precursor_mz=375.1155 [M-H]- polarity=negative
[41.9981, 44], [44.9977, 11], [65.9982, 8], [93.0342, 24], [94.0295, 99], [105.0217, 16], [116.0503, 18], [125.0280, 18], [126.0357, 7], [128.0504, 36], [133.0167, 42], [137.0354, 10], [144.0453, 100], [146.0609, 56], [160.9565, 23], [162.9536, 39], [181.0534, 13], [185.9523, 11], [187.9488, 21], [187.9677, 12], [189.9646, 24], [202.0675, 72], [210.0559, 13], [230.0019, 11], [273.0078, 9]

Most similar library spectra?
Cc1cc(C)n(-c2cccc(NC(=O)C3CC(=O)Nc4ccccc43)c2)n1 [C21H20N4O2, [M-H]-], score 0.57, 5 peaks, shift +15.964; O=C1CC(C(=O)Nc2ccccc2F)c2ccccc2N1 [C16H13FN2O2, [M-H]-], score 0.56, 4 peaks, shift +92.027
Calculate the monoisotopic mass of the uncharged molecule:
376.1223
Which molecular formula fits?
C22H17FN2O3
Peak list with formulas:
202.0675 C12H9FNO-; 146.0609 C9H8NO-; 144.0453 C9H6NO-
MS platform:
Orbitrap ID-X
CE:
60% (normalized)
